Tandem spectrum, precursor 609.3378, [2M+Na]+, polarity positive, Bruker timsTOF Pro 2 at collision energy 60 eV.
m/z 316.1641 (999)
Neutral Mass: 293.1739
Formula: C15H23N3O3
